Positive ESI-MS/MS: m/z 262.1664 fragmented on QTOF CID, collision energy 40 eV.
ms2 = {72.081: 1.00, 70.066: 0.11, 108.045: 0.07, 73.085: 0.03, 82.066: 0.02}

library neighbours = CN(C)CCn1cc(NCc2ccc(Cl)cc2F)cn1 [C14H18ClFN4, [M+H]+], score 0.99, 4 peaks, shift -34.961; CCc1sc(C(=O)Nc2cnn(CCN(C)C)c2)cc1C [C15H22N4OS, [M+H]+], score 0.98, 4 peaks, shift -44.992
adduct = [M+H]+
formula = C13H19N5O
smiles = CN(C)CCn1cc(NC(=O)c2cccn2C)cn1
